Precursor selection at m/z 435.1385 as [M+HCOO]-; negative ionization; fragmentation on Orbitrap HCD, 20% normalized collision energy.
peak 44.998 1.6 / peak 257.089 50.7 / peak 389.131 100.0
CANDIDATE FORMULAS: C15H18N8O5 (+0.7 ppm), C31H18 (-1.4 ppm), C13H31N2O5PS2 (-2.3 ppm), C18H17F3N6O (-3.3 ppm), C14H22N4O9 (+4.1 ppm); 69 CHNOPSFCl formulas within 5 ppm
FORMULA: C15H18N8O5
CLASS: Nucleosides, nucleotides, and analogues / Purine nucleosides
SMILES: CNC(=O)c1cnn(-c2nc(N)c3ncn(C4OC(CO)C(O)C4O)c3n2)c1
NAME: Regadenoson
